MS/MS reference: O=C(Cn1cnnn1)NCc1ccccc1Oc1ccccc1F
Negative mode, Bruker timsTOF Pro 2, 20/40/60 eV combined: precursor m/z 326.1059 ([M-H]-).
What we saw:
strong (>30%): 110.0412 111.0254 192.0582
medium (5-30%): 98.0360 186.0674 187.0570 298.1000
weak (<5%): 93.0344
Collision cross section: 176.7
